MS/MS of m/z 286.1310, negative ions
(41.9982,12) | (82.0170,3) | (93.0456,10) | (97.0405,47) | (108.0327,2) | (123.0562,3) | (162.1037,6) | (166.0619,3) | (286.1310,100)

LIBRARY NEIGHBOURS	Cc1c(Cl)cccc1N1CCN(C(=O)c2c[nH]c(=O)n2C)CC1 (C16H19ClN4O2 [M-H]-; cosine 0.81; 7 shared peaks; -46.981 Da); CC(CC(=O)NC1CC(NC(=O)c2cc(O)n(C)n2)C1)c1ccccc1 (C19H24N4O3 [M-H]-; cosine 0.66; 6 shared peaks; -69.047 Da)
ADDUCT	[M-H]-
NEUTRAL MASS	287.1382
CANDIDATE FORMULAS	C14H17N5O2 (+0.2 ppm), C14H25NOS2 (+1.8 ppm), C8H23Cl2N7 (-3.2 ppm), C9H17F4N5O (+4.7 ppm); 10 CHNOPSFCl formulas within 5 ppm
FORMULA	C14H17N5O2
FRAGMENTS	166.0619 C7H8N3O2-; 162.1037 C9H12N3-; 97.0405 C4H5N2O-; 93.0456 C5H5N2-; 41.9982 CNO-
DIAGNOSTIC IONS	41.9982 = cyanate
SMILES	Cn1c(C(=O)N2CCN(c3ccncc3)CC2)c[nH]c1=O
INSTRUMENT	Orbitrap ID-X
COLLISION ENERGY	stepped or merged NCE 20/45/60
